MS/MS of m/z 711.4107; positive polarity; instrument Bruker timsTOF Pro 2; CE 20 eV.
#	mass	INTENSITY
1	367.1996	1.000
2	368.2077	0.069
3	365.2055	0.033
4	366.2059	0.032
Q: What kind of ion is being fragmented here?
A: [2M+Na]+
Q: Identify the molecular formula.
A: C20H28N2O3
Q: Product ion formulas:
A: 367.1996 C20H28N2NaO3+
